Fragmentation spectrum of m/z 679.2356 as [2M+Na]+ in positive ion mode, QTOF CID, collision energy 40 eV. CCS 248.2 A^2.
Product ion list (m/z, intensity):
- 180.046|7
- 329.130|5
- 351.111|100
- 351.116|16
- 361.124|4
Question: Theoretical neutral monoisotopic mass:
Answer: 328.1223
Question: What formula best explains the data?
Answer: C18H17FN2O3
Question: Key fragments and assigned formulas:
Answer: 180.046 C9H7FNO2+
Question: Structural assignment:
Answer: CC(=O)Nc1ccc(F)c(C(=O)N2c3ccccc3OCC2C)c1
Question: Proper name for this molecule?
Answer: N-[4-fluoro-3-(3-methyl-3,4-dihydro-2H-1,4-benzoxazine-4-carbonyl)phenyl]acetamide
